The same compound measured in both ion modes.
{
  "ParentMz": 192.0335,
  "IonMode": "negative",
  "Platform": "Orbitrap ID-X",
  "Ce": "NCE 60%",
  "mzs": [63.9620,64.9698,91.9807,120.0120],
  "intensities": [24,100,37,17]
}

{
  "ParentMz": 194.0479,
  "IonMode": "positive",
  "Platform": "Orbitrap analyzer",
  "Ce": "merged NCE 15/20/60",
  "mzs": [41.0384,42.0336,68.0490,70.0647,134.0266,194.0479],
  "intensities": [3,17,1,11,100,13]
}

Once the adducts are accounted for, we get 193.0408 from 192.0335 as [M-H]-, 193.0406 from 194.0479 as [M+H]+.
So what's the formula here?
C6H11NO4S
Peak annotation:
from the [M+H]+ precursor, 134.0266 C4H8NO2S+, 70.0647 C4H8N+, 42.0336 C2H4N+, 41.0384 C3H5+
Candidate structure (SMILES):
O=C(O)CCN1CCCS1(=O)=O
